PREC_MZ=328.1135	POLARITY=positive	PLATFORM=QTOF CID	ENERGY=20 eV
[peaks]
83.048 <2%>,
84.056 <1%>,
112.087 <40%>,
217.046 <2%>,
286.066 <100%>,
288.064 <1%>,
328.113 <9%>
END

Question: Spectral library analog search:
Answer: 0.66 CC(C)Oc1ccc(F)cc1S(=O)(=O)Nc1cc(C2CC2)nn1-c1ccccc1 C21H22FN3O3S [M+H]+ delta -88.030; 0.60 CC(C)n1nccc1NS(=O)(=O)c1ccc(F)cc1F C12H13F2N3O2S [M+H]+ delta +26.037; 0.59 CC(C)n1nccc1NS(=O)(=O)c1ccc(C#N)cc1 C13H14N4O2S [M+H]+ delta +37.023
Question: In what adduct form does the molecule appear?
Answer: [M+H]+
Question: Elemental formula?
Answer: C14H18FN3O3S
Question: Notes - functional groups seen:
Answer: sulfonamide; benzene ring; pyrazole; aryl fluoride
Question: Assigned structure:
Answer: CCn1nccc1NS(=O)(=O)c1cc(F)ccc1OC(C)C
